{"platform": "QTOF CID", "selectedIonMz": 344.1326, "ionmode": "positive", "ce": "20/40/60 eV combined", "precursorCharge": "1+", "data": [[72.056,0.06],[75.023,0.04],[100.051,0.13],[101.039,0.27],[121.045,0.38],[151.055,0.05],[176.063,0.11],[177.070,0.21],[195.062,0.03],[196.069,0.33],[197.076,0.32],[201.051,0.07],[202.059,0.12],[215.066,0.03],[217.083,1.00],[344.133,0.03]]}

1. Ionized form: [M+H]+
2. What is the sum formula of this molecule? C17H15F2N5O
3. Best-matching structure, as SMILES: O=C(Cn1cnnn1)NC(Cc1cccc(F)c1)c1cccc(F)c1
